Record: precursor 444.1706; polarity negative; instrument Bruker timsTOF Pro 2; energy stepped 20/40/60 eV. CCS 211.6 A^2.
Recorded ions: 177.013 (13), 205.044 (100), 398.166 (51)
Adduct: [M+HCOO]-
Formula: C20H25N5O2S
Smiles: C1CCCc2sc3ncn(CCC(=O)NC(C)c4cn(C)nc4C)c(=O)c3c21
